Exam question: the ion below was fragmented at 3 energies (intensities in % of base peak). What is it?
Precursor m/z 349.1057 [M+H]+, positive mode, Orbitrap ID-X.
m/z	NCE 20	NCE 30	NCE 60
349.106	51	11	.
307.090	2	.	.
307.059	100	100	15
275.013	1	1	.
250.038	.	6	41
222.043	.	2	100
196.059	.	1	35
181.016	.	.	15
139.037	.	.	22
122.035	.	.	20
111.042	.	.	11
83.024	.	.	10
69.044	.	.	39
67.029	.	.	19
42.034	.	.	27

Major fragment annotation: 307.059 C13H12ClN4O3+; 196.059 C7H8N4O3+. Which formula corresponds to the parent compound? C16H17ClN4O3. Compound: 8-(2-chlorophenoxy)-7-isopropyl-1,3-dimethyl-3,7-dihydro-1H-purine-2,6-dione. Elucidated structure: CC(C)n1c(Oc2ccccc2Cl)nc2c1c(=O)n(C)c(=O)n2C.
